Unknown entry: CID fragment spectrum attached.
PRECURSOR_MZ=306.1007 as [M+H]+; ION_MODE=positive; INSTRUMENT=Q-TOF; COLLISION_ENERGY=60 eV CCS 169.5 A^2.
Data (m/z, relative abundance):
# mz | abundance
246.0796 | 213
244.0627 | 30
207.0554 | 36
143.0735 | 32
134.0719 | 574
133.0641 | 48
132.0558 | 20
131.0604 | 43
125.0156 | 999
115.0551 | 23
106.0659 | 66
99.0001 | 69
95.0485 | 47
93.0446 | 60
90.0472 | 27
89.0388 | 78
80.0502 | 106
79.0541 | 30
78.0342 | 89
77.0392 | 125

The [M+H]+ assignment implies a neutral mass of 306.1007 - 1.0073 = 305.0934 Da.
Of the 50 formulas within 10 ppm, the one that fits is C15H16ClN3O2 (+1.0 ppm, RDBE 9).
Taking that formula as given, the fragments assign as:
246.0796 C13H13ClN3+, loss of C2H4O2
134.0719 C7H8N3+, loss of C8H9ClO2
125.0156 C7H6Cl+, loss of C8H11N3O2; chlorobenzyl
95.0485 C6H7O+, loss of C9H10ClN3O
93.0446 C5H5N2+, loss of C10H12ClNO2
89.0388 C7H5+, loss of C8H12ClN3O2
77.0392 C6H5+, loss of C9H12ClN3O2; phenyl
Which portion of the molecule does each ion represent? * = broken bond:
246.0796 *C1CCn2c(Cc3ccc(Cl)cc3)nnc2C1
134.0719 *Cc1nnc2n1CCC(*)C2
125.0156 *Cc1ccc(Cl)cc1
89.0388 *Cc1ccc(*)cc1
Structure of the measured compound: methyl 3-[(4-chlorophenyl)methyl]-5H,6H,7H,8H-[1,2,4]triazolo[4,3-a]pyridine-7-carboxylate, C15H16ClN3O2, COC(=O)C1CCn2c(Cc3ccc(Cl)cc3)nnc2C1.
